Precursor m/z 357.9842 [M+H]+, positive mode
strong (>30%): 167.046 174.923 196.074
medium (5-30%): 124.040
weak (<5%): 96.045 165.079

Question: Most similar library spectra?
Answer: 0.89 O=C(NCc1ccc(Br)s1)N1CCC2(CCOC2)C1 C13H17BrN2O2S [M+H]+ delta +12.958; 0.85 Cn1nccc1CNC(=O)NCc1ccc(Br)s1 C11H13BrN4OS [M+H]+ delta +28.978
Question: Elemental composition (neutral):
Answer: C12H12BrN3O3S
Question: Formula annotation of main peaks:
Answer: 196.074 C8H10N3O3+; 174.923 C5H4BrS+; 167.046 C7H7N2O3+; 124.040 C6H6NO2+; 96.045 C5H6NO+
Question: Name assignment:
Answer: (3aR,6aS)-N-[(3-bromothiophen-2-yl)methyl]-4,6-dioxo-octahydropyrrolo[3,4-c]pyrrole-2-carboxamide
Question: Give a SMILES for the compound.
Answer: O=C1NC(=O)C2CN(C(=O)NCc3sccc3Br)CC12
Question: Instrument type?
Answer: Bruker timsTOF Pro 2
Question: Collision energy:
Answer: 20/40/60 eV combined
Question: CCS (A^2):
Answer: 169.6
